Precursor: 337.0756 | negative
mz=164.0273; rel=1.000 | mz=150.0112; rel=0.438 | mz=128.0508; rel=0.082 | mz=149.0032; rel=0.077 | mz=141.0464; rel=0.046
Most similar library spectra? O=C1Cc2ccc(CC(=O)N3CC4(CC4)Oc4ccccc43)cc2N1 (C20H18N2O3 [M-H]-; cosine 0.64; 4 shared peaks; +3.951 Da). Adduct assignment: [M-H]-. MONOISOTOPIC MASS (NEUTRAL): 338.0833. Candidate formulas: C11H21F3O4S2 (-1.4 ppm), C16H16ClFN2O3 (-1.4 ppm), C11H19ClF4N2OS (-4.1 ppm); 105 CHNOPSFCl formulas within 10 ppm. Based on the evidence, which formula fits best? C16H16ClFN2O3. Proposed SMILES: Cn1c(C(=O)N2CCC(CF)(C(=O)O)C2)c(Cl)c2ccccc21. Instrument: Bruker timsTOF Pro 2. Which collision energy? 60 eV. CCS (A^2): 175.9.
